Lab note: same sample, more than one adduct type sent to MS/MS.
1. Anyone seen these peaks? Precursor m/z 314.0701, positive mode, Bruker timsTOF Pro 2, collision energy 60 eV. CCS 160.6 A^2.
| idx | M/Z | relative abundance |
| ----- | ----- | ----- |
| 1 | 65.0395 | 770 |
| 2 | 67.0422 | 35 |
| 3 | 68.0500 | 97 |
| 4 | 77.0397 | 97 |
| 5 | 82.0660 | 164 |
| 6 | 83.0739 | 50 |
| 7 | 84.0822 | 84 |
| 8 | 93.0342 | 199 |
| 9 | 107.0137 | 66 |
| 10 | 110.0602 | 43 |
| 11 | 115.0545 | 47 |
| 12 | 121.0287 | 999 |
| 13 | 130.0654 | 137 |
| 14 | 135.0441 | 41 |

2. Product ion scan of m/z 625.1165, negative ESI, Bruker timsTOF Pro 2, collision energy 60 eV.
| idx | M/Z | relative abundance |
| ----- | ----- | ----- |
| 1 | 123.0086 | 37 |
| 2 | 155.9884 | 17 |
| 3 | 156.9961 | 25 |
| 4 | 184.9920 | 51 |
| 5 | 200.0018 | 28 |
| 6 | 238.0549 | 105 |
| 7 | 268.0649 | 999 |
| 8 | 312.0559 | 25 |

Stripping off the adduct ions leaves 313.0628 from 314.0701 as [M+H]+; 313.0619 from 625.1165 as [2M-H]-.
1. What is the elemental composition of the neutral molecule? C13H15NO6S
2. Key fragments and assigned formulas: from the [2M-H]- precursor, 268.0649 C12H14NO4S-; 238.0549 C11H12NO3S-; 184.9920 C7H5O4S-
3. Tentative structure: O=C(O)C1CCCN(S(=O)(=O)c2cccc3c2OCO3)C1
4. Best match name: 1-(1,3-dioxaindane-4-sulfonyl)piperidine-3-carboxylic acid
